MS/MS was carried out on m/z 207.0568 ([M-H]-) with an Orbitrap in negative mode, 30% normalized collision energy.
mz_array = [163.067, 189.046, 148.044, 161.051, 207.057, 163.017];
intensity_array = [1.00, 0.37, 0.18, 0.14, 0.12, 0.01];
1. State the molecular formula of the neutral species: C10H9FN2O2
2. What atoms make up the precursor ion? C10H8FN2O2-
3. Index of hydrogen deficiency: 7
4. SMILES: O=C(O)CCc1nc2c(F)cccc2[nH]1
